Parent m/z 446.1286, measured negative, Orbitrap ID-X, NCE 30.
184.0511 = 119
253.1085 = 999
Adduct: [M-H]-
Formula: C23H21N5O3S
Class: Diazinanes / Piperazines
Smiles: S=C(NCc1ccc2c(c1)OCO2)N1CCN(c2ncnc3c2oc2ccccc23)CC1
Name: Amuvatinib
